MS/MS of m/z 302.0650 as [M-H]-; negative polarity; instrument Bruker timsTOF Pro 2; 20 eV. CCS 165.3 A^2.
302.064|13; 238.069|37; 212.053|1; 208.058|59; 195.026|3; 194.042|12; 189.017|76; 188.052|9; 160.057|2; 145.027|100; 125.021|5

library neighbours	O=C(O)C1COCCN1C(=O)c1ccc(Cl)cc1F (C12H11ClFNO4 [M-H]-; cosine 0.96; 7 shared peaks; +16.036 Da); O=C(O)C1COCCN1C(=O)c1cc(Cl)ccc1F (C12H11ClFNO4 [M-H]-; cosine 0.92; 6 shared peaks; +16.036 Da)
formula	C13H12F3NO4
smiles	O=C(O)C1COCCN1C(=O)c1ccc(C(F)F)cc1F
